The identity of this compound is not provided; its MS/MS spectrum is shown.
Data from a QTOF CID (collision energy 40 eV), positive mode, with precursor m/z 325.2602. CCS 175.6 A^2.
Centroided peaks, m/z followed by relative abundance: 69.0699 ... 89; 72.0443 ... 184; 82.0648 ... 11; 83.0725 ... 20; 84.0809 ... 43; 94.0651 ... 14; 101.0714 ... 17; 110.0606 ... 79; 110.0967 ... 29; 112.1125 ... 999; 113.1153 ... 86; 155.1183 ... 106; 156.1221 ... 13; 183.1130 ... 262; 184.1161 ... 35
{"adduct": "[M+H]+", "diagnostic_ions": "84.0809 = tetrahydropyridinium (piperidine type)", "formula": "C17H32N4O2", "rdbe": "4", "groups": "amide; tertiary amine; urea; piperidine", "smiles": "CC1CN(C)CCC1N(C)C(=O)C1CCCN(C(=O)N(C)C)C1"}
